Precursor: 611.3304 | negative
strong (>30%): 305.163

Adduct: [2M-H]-
Neutral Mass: 306.1692
Formula: C15H22N4O3
Instrument: Bruker timsTOF Pro 2
Collision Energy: 20 eV
Ccs: 260.1
